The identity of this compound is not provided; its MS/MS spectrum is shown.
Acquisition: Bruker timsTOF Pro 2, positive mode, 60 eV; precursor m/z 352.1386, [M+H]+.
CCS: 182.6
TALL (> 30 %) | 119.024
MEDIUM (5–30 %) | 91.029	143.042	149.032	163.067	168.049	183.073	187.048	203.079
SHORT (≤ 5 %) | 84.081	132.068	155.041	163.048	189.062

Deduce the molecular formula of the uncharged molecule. C16H16F3N5O
Report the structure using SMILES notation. C1C(CN(C)C(=O)c2c[nH]c(C#N)c2)CCc2nc(C(F)(F)F)cn21
